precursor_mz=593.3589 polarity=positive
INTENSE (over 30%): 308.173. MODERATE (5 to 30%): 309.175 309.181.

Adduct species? [2M+Na]+
Determine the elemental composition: C17H23N3O
MS2 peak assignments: 308.173 C17H23N3NaO+
MS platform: Bruker timsTOF Pro 2
Collision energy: 40 eV
Collision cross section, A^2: 254.5
